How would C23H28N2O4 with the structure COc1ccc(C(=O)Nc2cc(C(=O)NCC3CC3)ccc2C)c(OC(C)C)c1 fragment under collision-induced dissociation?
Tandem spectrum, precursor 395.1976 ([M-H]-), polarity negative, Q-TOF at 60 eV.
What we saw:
91.0189, 40 / 106.0663, 29 / 108.0222, 58 / 109.0308, 8 / 123.0450, 16 / 135.0076, 45 / 203.1187, 100 / 240.0677, 4 / 292.1225, 6 / 307.1082, 5 / 321.1257, 7 / 323.1022, 9
